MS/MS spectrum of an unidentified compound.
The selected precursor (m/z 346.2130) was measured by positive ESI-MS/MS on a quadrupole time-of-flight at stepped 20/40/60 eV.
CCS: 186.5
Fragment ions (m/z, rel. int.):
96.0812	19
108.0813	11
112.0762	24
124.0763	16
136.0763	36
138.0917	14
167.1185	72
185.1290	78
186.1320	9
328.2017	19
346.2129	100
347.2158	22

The [M+H]+ assignment implies a neutral mass of 346.2130 - 1.0073 = 345.2057 Da.
For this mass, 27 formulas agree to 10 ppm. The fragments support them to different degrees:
C12H27N9OS -0.6 ppm, 87%
C19H27N3O3 +1.4 ppm, 90%
C13H28N7O2P +4.4 ppm, 90%
C12H24FN9O2 +5.9 ppm, 90%
C16H31N3O3S -8.4 ppm, 87%
Candidate C19H27N3O3 preferred (+1.4 ppm, RDBE 8); candidates such as C13H28N7O2P achieve the same coverage only with more heteroatom kinds.
Breaking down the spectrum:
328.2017 C19H26N3O2+, loss of water (H2O)
185.1290 C9H17N2O2+, loss of C10H11NO
167.1185 C9H15N2O+, loss of C10H13NO2
136.0763 C8H10NO+, loss of C11H18N2O2
124.0763 C7H10NO+, loss of C12H18N2O2
112.0762 C6H10NO+, loss of C13H18N2O2
96.0812 C6H10N+, loss of C13H18N2O3
These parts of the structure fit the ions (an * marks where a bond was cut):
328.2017 *C1(CC(=O)NC)CCCN(CC(=O)N2CCCc3ccccc32)C1
185.1290 *CN1CCCC(O)(CC(=O)NC)C1
167.1185 *CN1CCCC(*)(CC(=O)NC)C1
124.0763 *CN1CCCC(O)(C*)C1
Output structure CNC(=O)CC1(O)CCCN(CC(=O)N2CCCc3ccccc32)C1, formula C19H27N3O3.
Without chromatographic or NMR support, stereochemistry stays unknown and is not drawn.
